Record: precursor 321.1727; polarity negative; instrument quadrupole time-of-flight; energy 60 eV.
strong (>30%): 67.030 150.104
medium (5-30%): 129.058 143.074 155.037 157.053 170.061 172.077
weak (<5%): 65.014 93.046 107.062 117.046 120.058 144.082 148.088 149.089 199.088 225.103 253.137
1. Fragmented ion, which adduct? [M-H]-
2. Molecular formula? C19H22N4O
3. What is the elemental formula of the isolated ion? C19H21N4O-
4. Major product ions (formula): 170.061 C11H8NO-; 150.104 C8H12N3-; 143.074 C10H9N-; 129.058 C9H7N-; 67.030 C3H3N2-
5. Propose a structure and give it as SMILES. CCc1cccc2c(C(=O)N3CCCC(n4ccnc4)C3)c[nH]c12
